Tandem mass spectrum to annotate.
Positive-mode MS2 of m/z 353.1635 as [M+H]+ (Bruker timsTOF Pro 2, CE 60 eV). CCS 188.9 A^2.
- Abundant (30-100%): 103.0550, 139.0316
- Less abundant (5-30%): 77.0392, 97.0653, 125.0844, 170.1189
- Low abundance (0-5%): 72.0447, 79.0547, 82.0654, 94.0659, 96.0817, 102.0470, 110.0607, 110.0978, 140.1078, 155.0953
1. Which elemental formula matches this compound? C18H25ClN2O3
2. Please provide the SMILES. CC(NC(=O)CN1CCOC2(CCOCC2)C1)c1ccc(Cl)cc1
